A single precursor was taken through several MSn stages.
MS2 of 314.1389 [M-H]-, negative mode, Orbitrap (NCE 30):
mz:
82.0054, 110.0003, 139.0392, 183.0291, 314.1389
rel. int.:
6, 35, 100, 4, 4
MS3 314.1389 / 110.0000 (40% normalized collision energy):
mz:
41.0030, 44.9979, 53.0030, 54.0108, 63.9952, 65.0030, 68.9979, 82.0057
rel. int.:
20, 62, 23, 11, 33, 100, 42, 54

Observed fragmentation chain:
C18H20NO4-, minus C13H18NO gives C5H2O3-
So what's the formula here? C18H21NO4
In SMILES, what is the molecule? CCCCc1ccc(NC(=O)c2cc(=O)c(OCC)co2)cc1
